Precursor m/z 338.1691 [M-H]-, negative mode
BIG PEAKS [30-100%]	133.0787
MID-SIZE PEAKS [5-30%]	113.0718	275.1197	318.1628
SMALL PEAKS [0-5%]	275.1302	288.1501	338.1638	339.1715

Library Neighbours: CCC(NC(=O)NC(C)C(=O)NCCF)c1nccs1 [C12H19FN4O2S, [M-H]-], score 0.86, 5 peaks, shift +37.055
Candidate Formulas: C17H23F2N3O2 (+1.6 ppm), C16H28ClF2NO2 (-3.8 ppm), C14H30ClN3O2S (+4.9 ppm), C16H31Cl2NO2 (+9.4 ppm); 32 CHNOPSFCl formulas within 10 ppm
Formula: C17H23F2N3O2
Precursor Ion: C17H22F2N3O2-
Groups: amide, urea, benzene ring, aryl fluoride
Smiles: CC(NC(=O)NCC1(c2ccc(F)cc2)CCC1)C(=O)NCCF
Name: N-(2-fluoroethyl)-2-[({[1-(4-fluorophenyl)cyclobutyl]methyl}carbamoyl)amino]propanamide
Instrument: Bruker timsTOF Pro 2
Collision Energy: 20 eV
Ccs: 180.9
